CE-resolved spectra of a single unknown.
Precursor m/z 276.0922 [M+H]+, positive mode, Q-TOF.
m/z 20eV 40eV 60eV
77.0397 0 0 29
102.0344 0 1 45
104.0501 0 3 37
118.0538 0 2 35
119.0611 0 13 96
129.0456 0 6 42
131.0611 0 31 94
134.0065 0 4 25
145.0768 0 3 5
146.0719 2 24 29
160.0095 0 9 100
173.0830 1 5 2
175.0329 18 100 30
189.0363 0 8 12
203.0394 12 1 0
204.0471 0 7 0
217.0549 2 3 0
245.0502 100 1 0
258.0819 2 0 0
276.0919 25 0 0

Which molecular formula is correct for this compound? C12H13N5OS
Deduced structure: CNC(=O)CSc1nnc2n(C)c3ccccc3n12
